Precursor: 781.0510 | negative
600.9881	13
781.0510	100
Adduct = [M-H]-
Formula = C34H22O22
Np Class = Shikimates and Phenylpropanoids / Phenolic acids (C6-C1)
Name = Punicalin
Smiles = O=C1OCC2OC(O)C(O)C(O)C2OC(=O)c2cc(O)c(O)c(O)c2-c2c(O)c(O)c3oc(=O)c4c(c(O)c(O)c5oc(=O)c2c3c54)-c2c1cc(O)c(O)c2O
Reported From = Punica granatum, Terminalia catappa and 4 more
Instrument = Orbitrap ID-X
Collision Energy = NCE 20
